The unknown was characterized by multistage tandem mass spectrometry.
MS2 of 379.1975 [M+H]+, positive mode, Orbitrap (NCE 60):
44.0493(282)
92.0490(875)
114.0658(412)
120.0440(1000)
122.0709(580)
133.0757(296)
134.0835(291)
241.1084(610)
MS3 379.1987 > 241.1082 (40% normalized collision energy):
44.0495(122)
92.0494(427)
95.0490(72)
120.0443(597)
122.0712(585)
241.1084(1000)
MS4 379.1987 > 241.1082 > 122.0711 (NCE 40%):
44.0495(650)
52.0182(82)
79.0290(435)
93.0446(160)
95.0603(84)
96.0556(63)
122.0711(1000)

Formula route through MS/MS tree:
C19H23N8O+ -(C6H10N4)-> C13H13N4O+ -(C7H5NO)-> C6H8N3+
Formula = C19H22N8O
Smiles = Cc1nc(CN2CCN(c3ccc(C(=O)Nc4ccccc4)nn3)CC2)n[nH]1
